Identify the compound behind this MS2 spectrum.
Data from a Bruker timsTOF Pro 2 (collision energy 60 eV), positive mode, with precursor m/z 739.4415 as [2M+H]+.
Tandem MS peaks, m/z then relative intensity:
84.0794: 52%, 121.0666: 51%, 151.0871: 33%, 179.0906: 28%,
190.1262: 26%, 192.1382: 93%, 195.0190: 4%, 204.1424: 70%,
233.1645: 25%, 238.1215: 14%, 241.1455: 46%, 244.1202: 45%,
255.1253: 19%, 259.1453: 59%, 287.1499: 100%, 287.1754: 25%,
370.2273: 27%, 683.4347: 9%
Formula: C20H27N5O2
Smiles: COc1ccccc1CC1CCCN1C(=O)c1cn(C2CCNCC2)nn1
